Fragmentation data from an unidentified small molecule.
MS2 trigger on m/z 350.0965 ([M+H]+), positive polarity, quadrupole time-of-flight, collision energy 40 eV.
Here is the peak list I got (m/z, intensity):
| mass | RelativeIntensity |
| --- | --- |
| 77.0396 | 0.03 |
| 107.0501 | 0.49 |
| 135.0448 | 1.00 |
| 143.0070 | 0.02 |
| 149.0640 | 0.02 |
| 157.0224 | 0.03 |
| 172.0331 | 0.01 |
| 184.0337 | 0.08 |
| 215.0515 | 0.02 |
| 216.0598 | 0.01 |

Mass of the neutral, [M+H]+ basis: 350.0965 - 1.0073 = 349.0892 Da
Of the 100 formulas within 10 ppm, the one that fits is C18H17ClFNO3 (+3.2 ppm, RDBE 10).
Diagnostic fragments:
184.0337 C9H8ClFN+, loss of C9H10O3
157.0224 C8H7ClF+, loss of C10H11NO3
What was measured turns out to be O=C(O)c1ccc(CN2CCOC(c3ccc(F)cc3Cl)C2)cc1, i.e. C18H17ClFNO3.
